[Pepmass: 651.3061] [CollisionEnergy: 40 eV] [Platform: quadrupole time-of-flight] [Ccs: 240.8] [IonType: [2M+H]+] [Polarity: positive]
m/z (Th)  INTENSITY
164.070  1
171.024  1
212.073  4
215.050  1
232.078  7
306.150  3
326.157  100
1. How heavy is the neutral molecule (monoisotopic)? 325.1489
2. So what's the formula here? C17H21F2NO3
3. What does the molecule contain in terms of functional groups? amide, benzene ring, morpholine
4. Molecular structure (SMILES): FC(F)Oc1ccccc1C(=O)N1CCOC2(CCCCC2)C1
